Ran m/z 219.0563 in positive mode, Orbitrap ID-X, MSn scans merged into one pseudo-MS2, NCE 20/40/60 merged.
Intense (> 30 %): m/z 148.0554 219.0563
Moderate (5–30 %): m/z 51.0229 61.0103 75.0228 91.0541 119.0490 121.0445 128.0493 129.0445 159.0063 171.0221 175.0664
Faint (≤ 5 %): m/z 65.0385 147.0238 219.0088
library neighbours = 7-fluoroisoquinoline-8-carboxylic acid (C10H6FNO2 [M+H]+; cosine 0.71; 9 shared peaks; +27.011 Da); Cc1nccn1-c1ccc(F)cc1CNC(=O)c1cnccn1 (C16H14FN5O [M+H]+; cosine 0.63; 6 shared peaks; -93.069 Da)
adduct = [M+H]+
neutral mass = 218.0492
formula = C11H7FN2O2
fragments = 175.0664 C10H8FN2+, 75.0228 C6H3+
neutral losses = CO2 (carbon dioxide) to 175.0664
smiles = O=C(O)c1ccc(-c2cncnc2)cc1F
